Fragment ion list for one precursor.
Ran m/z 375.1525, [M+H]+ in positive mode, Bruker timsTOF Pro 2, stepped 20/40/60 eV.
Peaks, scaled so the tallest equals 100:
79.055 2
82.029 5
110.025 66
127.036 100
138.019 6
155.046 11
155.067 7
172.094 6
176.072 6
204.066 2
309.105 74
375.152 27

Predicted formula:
C20H20F2N2O3
Identify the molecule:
N-[1-(2,6-difluorophenyl)propan-2-yl]-2-{3,5-dioxo-4-azatricyclo[5.2.1.0,2,6]dec-8-en-4-yl}acetamide
What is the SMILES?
CC(Cc1c(F)cccc1F)NC(=O)CN1C(=O)C2C3C=CC(C3)C2C1=O
